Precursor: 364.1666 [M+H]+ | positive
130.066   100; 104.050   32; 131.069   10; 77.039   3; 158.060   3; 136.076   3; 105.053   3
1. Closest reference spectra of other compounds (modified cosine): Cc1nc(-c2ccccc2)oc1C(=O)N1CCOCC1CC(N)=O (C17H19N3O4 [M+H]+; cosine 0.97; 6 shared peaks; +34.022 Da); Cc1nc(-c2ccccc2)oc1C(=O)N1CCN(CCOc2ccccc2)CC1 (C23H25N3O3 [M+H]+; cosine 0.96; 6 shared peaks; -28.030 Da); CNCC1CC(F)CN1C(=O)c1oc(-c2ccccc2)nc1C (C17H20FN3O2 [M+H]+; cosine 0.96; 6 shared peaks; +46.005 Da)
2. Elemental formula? C21H21N3O3
3. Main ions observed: 130.066 C9H8N+; 104.050 C7H6N+
4. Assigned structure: Cc1nc(-c2ccccc2)oc1C(=O)N1CCN(c2ccc(O)cc2)CC1
5. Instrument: Bruker timsTOF Pro 2
6. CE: 60 eV
7. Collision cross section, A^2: 198.1
